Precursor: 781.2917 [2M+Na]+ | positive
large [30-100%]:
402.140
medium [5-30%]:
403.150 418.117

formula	C19H20F3N3O2
precursor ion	C38H40F6N6NaO4+
instrument	Bruker timsTOF Pro 2
collision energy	20 eV
ccs	253.3
